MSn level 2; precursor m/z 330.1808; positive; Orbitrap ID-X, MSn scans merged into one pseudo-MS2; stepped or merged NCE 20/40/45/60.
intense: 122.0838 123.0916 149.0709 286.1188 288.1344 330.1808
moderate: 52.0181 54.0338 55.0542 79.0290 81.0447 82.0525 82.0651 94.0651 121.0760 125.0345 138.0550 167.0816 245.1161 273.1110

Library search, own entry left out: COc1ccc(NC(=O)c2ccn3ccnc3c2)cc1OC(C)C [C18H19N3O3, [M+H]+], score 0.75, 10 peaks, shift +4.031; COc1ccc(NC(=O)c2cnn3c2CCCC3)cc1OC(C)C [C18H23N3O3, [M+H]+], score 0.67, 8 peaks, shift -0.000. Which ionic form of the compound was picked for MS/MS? [M+H]+. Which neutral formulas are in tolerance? C18H23N3O3 (-1.3 ppm), C13H23F4N3O2 (+2.7 ppm), C11H20FN9O2 (+3.4 ppm); 18 CHNOPSFCl formulas within 5 ppm. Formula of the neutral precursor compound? C18H23N3O3. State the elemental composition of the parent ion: C18H24N3O3+. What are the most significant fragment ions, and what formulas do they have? 288.1344 C15H18N3O3+; 149.0709 C8H9N2O+; 122.0838 C7H10N2+. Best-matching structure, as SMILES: COc1ccc(NC(=O)c2cnc3n2CCCC3)cc1OC(C)C.
